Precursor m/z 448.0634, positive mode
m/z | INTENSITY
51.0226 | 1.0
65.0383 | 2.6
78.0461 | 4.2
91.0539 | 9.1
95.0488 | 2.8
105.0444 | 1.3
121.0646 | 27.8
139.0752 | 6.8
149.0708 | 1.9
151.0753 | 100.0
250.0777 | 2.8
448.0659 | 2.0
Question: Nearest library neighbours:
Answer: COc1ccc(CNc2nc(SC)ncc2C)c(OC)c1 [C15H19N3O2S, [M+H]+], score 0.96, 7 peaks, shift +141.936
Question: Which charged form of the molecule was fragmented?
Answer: [M+H]+
Question: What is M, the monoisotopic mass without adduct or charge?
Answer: 447.0559
Question: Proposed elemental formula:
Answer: C19H17N3O6S2
Question: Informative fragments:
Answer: 121.0646 = methoxybenzyl, 91.0539 = benzyl/tropylium
Question: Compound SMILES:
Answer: COc1ccc(CN(c2nccs2)S(=O)(=O)c2ccc3[nH]c(=O)oc3c2)c(OC)c1
Question: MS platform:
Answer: Orbitrap ID-X
Question: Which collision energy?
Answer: merged NCE 20/30/60
